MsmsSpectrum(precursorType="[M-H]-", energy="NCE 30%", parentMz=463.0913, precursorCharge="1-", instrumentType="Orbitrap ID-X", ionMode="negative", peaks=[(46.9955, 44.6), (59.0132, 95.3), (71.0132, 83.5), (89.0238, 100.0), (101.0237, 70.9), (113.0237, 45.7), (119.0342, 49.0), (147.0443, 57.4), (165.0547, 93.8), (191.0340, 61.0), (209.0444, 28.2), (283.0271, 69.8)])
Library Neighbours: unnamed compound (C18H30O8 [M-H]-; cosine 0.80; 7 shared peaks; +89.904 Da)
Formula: C18H24O12S
Fragments: 165.0547 C9H9O3-, 89.0238 C3H5O3-, 59.0132 C2H3O2-
Class: Lipids and lipid-like molecules / Prenol lipids
Np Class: Terpenoids / Monoterpenoids / Iridoids monoterpenoids
Smiles: CSC(=O)OCC1=CC(O)C2C(C(=O)O)=COC(OC3OC(CO)C(O)C(O)C3O)C12
Name: paederosidic acid
